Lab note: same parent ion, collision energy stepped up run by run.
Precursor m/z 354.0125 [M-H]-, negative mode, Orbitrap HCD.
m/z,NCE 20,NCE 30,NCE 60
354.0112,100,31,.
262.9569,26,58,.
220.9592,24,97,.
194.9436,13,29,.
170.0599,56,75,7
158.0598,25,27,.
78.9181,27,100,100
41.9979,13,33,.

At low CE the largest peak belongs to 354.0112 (C18H13BrNO2-); by high CE, 78.9181 (Br-) is largest.
Which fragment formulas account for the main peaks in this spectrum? 262.9569 C11H6BrNO2-; 220.9592 C10H6BrO-; 194.9436 C8H4BrO-; 170.0599 C11H8NO-; 158.0598 C10H8NO-; 78.9181 Br-; 41.9979 CNO-. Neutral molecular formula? C18H14BrNO2. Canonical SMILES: O=C(NCc1ccccc1)C1=Cc2cc(Br)ccc2OC=C1.
